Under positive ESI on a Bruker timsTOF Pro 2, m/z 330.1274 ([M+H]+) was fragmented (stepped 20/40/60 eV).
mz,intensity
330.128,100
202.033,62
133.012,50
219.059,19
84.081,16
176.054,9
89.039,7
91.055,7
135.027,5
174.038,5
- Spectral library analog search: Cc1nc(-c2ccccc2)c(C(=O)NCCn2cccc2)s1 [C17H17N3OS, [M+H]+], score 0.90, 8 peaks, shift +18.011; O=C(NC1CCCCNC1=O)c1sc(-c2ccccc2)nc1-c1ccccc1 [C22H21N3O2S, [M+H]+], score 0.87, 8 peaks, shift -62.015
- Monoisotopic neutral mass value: 329.1198
- Provide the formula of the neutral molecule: C17H19N3O2S
- Product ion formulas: 219.059 C11H11N2OS+; 202.033 C11H8NOS+; 84.081 C5H10N+
- Suggested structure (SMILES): Cc1nc(-c2ccccc2)c(C(=O)NC2CCCCNC2=O)s1
- Which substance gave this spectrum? 2-methyl-N-(2-oxoazepan-3-yl)-4-phenyl-1,3-thiazole-5-carboxamide
